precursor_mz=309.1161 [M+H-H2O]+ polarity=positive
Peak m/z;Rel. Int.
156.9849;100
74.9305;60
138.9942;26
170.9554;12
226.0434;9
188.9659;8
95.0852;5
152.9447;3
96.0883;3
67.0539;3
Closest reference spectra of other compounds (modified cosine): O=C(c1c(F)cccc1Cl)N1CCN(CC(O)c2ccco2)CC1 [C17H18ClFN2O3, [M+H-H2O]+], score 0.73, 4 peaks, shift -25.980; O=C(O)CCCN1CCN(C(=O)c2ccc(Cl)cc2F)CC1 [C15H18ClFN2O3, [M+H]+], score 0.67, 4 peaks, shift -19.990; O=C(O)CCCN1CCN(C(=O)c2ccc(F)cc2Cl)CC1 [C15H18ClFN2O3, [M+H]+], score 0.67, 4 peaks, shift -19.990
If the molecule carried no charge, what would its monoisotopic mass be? 326.1197
Which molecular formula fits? C16H20ClFN2O2
Peak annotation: 226.0434 C11H10ClFNO+, 156.9849 C7H3ClFO+, 138.9942 C7H4ClO+, 95.0852 C7H11+
Structural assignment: O=C(c1c(F)cccc1Cl)N1CCN(CC(O)C2CC2)CC1
MS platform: Orbitrap ID-X
Which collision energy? NCE 60
